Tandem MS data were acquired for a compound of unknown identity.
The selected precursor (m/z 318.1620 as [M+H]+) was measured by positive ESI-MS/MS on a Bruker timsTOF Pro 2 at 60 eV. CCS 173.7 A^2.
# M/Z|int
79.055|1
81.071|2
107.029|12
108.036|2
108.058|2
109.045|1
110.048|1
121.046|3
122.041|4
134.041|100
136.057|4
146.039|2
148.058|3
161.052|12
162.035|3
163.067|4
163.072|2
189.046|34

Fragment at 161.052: C9H6FN2+
What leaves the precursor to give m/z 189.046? C7H15NO
Deduce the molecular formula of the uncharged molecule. C17H20FN3O2
Q: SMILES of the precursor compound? c1(C(=O)N(C)CC2CCCOC2)cncn1-c1ccc(F)cc1
